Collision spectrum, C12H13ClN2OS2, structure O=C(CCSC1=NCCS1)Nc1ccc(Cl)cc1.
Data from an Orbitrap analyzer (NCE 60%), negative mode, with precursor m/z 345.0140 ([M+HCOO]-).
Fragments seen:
mz = [126.0117, 57.9755, 70.0661, 44.9980]
int = [1000, 343, 198, 47]
